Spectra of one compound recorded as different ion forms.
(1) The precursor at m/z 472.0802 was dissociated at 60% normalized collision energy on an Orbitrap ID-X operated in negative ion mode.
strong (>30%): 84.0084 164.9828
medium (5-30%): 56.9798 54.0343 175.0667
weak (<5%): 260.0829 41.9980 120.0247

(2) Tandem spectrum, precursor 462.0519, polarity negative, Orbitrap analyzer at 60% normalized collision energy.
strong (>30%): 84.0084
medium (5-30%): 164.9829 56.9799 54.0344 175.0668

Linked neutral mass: 427.0820 from 472.0802 as [M+HCOO]-, 427.0825 from 462.0519 as [M+Cl]-
{"formula": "C21H18FN3O2S2", "fragments": "from the [M+HCOO]- precursor, 84.0084 C3H2NO2-; 41.9980 CNO-", "smiles": "Cn1nc(-c2ccc(F)cc2)cc1C(=O)NCC(O)c1ccc(-c2cccs2)s1"}
